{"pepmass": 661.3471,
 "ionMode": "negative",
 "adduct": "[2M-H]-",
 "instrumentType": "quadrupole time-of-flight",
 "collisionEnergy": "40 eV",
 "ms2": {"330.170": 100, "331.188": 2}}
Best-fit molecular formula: C19H25NO4. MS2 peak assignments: 330.170 C19H24NO4-.
